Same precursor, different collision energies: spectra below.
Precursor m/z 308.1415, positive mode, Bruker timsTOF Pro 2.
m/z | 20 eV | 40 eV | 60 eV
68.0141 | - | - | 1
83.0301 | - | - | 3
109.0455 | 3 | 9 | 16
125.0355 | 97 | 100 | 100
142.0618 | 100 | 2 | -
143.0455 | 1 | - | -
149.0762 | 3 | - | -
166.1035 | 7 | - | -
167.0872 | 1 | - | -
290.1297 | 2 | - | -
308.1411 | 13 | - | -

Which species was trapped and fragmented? [M+H]+. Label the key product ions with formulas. 109.0455 C7H6F+. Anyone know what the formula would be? C15H18FN3O3. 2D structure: c1(F)ccccc1CC(C)(CO)NC(=O)c1cc(O)n(C)n1.
